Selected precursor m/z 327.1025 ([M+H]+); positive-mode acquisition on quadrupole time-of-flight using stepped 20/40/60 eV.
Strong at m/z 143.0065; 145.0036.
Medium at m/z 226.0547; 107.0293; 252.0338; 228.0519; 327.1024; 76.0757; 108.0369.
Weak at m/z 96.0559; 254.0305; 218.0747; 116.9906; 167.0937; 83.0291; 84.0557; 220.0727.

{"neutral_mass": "326.0946", "precursor_ion": "C14H17ClFN4O2+", "fragments": "252.0338 C11H8ClFN3O+; 226.0547 C10H10ClFN3+; 143.0065 C7H5ClF+; 107.0293 C7H4F+; 76.0757 C3H10NO+", "formula": "C14H16ClFN4O2", "rdbe": "8", "groups": "alcohol, urea, benzene ring, pyrazole, aryl fluoride, aryl chloride", "smiles": "CC(CO)NC(=O)Nc1ccnn1Cc1ccc(Cl)c(F)c1", "name": "1-{1-[(4-chloro-3-fluorophenyl)methyl]-1H-pyrazol-5-yl}-3-[(2S)-1-hydroxypropan-2-yl]urea"}
